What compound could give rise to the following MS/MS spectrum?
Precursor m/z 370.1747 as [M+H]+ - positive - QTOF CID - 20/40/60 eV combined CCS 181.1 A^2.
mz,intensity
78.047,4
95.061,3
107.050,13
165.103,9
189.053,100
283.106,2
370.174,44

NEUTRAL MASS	369.1664
PRECURSOR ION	C18H23F3N3O2+
FRAGMENTS	189.053 C9H8F3O+; 107.050 C7H7O+
DIAGNOSTIC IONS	107.050 = hydroxybenzyl
FORMULA	C18H22F3N3O2
RDBE	8
GROUPS	secondary amine; benzene ring; imidazole; trifluoromethyl
NAME	(2S,3S)-2-(1-methyl-1H-imidazol-2-yl)-N-{[4-(2,2,2-trifluoroethoxy)phenyl]methyl}oxan-3-amine
SMILES	FC(F)(F)COc1ccc(CNC2CCCOC2c2nccn2C)cc1
